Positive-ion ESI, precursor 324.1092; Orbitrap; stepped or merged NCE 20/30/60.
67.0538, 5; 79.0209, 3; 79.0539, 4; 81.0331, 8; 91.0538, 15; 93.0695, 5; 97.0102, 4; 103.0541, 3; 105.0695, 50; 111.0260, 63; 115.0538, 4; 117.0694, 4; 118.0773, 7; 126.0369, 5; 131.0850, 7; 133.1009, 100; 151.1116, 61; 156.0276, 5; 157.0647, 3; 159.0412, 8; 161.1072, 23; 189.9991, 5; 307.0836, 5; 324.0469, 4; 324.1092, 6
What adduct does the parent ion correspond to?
[M+H]+
Formula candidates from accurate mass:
C8H14F5N5O3 (+0.8 ppm), C16H21NO2S2 (+1.7 ppm), C11H14ClN9O (+2.9 ppm), C11H22ClF3NO2P (-3.0 ppm), C11H22ClN5S2 (+4.4 ppm); 27 CHNOPSFCl formulas within 5 ppm
Formula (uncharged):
C16H21NO2S2
For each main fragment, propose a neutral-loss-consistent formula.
133.1009 C10H13+, 118.0773 C9H10+, 111.0260 C6H7S+
What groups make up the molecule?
sulfonamide; benzene ring; thiophene
Inferred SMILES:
Cc1cc(C)c(C)c(S(=O)(=O)NCCc2ccsc2)c1C
